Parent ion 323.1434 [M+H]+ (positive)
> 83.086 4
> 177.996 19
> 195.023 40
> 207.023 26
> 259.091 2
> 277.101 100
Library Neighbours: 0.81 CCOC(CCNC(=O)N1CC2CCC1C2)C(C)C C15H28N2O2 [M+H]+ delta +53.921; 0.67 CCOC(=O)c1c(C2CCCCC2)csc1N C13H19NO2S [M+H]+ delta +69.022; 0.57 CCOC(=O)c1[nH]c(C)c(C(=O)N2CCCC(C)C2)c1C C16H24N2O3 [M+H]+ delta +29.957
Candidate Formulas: C16H19F5O (+1.6 ppm), C13H20F6O2 (-1.9 ppm), C14H16F2N6O (+2.4 ppm), C16H22N2O3S (+3.1 ppm), C13H20F2N2O5 (+6.5 ppm); 44 CHNOPSFCl formulas within 10 ppm
Formula: C16H22N2O3S
Fragments: 277.101 C14H17N2O2S+, 207.023 C9H7N2O2S+, 177.996 C8H4NO2S+, 83.086 C6H11+
Smiles: CCOC(CCNC(=O)c1csc(-c2ccoc2)n1)C(C)C
Name: N-(3-ethoxy-4-methylpentyl)-2-(furan-3-yl)-1,3-thiazole-4-carboxamide
Instrument: Bruker timsTOF Pro 2
Collision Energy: 20 eV
Ccs: 179.1
